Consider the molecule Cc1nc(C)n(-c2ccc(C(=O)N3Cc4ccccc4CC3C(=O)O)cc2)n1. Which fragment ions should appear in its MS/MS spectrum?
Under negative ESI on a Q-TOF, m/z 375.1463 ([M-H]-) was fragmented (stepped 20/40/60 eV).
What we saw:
375.147:42[C21H19N4O3-] 331.157:100[C20H19N4O-] 329.142:16[C20H17N4O-] 327.126:4[C20H15N4O-] 313.147:7[C20H17N4-] 303.162:6[C19H19N4-] 286.136:2 172.089:49[C10H10N3-] 158.062:11[C10H8NO-] 130.066:8[C9H8N-] 96.057:17[C4H6N3-]
CCS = 201.4
